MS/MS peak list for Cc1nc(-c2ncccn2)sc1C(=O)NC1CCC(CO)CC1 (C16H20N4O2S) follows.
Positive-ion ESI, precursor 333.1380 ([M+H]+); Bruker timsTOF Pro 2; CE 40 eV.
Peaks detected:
Strong: m/z 178.0445 [C8H8N3S+]	221.0492 [C9H9N4OS+]
Medium: m/z 106.0408	107.0449	137.0169 [C6H5N2S+]	204.0216 [C9H6N3OS+]	333.1385 [C16H21N4O2S+]
